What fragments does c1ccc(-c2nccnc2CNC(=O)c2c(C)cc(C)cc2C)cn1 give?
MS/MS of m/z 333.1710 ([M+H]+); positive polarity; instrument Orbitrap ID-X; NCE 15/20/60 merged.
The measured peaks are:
91.054 <5>
119.085 <42> [C9H11+]
137.096 <4>
147.080 <100> [C10H11O+]
333.170 <11> [C20H21N4O+]
